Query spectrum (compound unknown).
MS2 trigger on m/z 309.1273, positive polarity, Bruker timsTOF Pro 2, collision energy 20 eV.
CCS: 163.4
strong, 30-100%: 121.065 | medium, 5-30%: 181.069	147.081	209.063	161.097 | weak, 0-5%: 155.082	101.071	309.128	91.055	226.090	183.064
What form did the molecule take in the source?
[M+H]+
Are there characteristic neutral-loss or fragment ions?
91.055 = benzyl/tropylium
Give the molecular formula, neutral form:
C15H20N2O3S
DBE:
7
Inferred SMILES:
C1CC1NC(=O)NC(=O)C(C)SCc1cccc(OC)c1
Give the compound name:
3-cyclopropyl-1-(2-{[(3-methoxyphenyl)methyl]sulfanyl}propanoyl)urea
